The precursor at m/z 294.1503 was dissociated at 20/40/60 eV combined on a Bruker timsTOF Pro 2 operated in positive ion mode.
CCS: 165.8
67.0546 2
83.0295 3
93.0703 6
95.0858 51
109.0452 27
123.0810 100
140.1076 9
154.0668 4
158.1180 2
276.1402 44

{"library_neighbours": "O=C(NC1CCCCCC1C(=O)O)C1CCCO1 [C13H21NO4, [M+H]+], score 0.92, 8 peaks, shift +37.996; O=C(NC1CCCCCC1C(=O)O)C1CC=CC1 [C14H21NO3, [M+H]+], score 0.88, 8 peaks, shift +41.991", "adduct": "[M+H]+", "neutral_mass": "293.1427", "candidate_formulas": "C16H20FNO3 (+1.0 ppm), C9H20FN7OS (-1.3 ppm), C12H19N7S (+2.6 ppm), C19H19NO2 (+4.9 ppm), C11H23N3O4S (+7.2 ppm); 18 CHNOPSFCl formulas within 10 ppm", "formula": "C16H20FNO3", "smiles": "C1CCCC(NC(=O)Cc2ccc(F)cc2)C(C(=O)O)C1"}
